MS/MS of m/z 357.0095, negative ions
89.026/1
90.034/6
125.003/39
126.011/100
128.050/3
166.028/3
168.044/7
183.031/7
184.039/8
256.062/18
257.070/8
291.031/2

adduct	[M-H]-
formula	C17H11ClN2O3S
smiles	c1ccc(Cl)c(NS(=O)(=O)c2cc3c4c(cccc4c2)NC3=O)c1
instrument	Orbitrap ID-X
collision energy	NCE 60
